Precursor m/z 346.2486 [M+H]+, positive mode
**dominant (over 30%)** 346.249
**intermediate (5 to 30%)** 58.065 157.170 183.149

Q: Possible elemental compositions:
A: C20H31N3O2 (-0.9 ppm), C15H32ClN7 (+1.6 ppm), C13H31N9S (-2.9 ppm), C15H31F4N3O (+2.9 ppm), C13H28FN9O (+3.6 ppm); 7 CHNOPSFCl formulas within 5 ppm
Q: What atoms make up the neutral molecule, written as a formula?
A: C20H31N3O2
Q: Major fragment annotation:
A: 183.149 C10H19N2O+; 157.170 C9H21N2+; 58.065 C3H8N+
Q: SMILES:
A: O=C(NC1CC(C)(C)NC(C)(C)C1)NC1CCCOc2ccccc21
Q: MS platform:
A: Orbitrap ID-X
Q: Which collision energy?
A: NCE 20
